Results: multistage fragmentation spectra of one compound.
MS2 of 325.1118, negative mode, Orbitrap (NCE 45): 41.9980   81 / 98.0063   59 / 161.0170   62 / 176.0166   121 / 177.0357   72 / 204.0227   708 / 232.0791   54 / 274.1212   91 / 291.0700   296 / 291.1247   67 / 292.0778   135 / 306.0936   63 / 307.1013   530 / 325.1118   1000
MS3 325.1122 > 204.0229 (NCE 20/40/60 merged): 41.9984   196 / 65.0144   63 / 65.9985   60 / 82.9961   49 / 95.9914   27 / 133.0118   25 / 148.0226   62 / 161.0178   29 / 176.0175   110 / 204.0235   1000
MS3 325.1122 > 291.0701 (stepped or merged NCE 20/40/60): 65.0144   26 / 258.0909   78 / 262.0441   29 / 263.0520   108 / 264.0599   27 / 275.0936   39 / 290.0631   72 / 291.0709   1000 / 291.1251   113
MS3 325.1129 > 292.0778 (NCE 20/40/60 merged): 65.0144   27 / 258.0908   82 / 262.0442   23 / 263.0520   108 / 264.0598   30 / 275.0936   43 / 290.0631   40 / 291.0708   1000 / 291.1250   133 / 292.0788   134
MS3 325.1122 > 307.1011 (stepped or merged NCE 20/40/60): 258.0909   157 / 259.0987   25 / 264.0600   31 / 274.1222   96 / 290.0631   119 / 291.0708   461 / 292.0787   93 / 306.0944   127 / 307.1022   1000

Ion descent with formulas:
C17H17N4OS- -(C8H11N)-> C9H6N3OS-
C17H17N4OS- -(CH6O)-> C16H11N4S-
C17H17N4OS- -(CH5O)-> C16H12N4S-
C17H17N4OS- -(H2O)-> C17H15N4S-
- Name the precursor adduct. [M-H]-
- Suggest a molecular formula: C17H18N4OS
- Propose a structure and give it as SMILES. Cc1sc(-c2ccn[nH]2)cc1NC(=O)c1cccc(N(C)C)c1
- Putative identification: 3-(DIMETHYLAMINO)-N-[2-METHYL-5-(1H-PYRAZOL-5-YL)THIOPHEN-3-YL]BENZAMIDE
